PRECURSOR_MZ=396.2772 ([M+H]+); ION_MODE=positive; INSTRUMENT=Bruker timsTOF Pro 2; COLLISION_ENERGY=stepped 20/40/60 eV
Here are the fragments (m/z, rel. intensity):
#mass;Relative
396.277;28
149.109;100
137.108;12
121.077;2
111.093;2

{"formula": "C23H33N5O", "groups": "amide, tertiary amine, benzene ring, piperazine, imidazole", "smiles": "Cc1nc2n(c1CN1CCN(CC(=O)NC(C)c3ccccc3)CC1)CCCC2", "name": "2-[4-({2-methyl-5H,6H,7H,8H-imidazo[1,2-a]pyridin-3-yl}methyl)piperazin-1-yl]-N-(1-phenylethyl)acetamide"}
